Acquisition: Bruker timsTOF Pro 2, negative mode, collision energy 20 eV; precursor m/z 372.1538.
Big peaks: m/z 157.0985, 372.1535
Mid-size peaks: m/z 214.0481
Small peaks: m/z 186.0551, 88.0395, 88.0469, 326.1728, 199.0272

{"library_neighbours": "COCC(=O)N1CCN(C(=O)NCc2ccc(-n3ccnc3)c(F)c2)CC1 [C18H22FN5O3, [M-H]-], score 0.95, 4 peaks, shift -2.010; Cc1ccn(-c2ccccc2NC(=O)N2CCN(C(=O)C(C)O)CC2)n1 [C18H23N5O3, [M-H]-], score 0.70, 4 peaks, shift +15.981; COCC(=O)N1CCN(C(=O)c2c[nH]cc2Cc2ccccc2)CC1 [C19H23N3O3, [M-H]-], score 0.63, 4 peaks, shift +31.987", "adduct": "[M-H]-", "candidate_formulas": "C17H22F3N3O3 (-0.7 ppm), C15H27N5O2S2 (+1.2 ppm), C23H20FN3O (+5.5 ppm), C11H27N5O7S (-5.5 ppm); 76 CHNOPSFCl formulas within 10 ppm", "formula": "C17H22F3N3O3", "groups": "amide, methoxy, urea, benzene ring, piperazine, trifluoromethyl", "smiles": "COCC(=O)N1CCN(C(=O)NCc2ccc(C(F)(F)F)cc2C)CC1"}
